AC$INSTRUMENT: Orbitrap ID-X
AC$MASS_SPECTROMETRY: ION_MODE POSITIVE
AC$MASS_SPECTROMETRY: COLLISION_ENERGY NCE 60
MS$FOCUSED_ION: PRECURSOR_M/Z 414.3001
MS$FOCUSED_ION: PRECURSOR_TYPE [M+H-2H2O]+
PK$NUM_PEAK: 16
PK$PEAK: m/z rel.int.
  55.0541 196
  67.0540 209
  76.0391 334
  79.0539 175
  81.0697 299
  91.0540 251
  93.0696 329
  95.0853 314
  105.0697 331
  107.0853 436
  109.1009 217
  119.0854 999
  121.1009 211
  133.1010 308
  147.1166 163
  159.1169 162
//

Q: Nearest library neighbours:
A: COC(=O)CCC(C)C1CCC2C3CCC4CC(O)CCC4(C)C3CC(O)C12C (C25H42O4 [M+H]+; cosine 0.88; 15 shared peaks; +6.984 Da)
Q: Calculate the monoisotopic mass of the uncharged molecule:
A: 449.3141
Q: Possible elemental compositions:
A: C24H45F2NO2S (+0.1 ppm), C26H43NO5 (-0.4 ppm), C22H39F4N5 (-0.5 ppm), C27H44FNOS (+2.6 ppm), C19H40F5N5O (-3.0 ppm); 14 CHNOPSFCl formulas within 5 ppm
Q: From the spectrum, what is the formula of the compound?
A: C26H43NO5
Q: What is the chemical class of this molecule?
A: Bile acids, alcohols and derivatives
Q: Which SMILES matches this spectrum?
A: CC(CCC(=O)NCC(=O)O)C1CCC2C3C(O)CC4CC(O)CCC4(C)C3CCC12C
Q: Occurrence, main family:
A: Hominidae
